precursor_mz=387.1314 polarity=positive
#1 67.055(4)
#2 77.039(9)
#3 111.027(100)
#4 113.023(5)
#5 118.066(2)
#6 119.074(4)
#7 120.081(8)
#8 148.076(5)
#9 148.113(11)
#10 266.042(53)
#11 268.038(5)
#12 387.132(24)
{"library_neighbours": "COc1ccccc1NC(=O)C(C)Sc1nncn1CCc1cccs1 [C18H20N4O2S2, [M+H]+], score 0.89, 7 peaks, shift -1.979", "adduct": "[M+H]+", "formula": "C19H22N4OS2", "diagnostic_ions": "77.039 = phenyl", "rdbe": "11", "smiles": "CCc1ccc(NC(=O)C(C)Sc2nncn2CCc2cccs2)cc1", "name": "N-(4-ethylphenyl)-2-({4-[2-(thiophen-2-yl)ethyl]-4H-1,2,4-triazol-3-yl}sulfanyl)propanamide", "instrument": "Bruker timsTOF Pro 2", "collision_energy": "stepped 20/40/60 eV", "ccs": "195.2"}
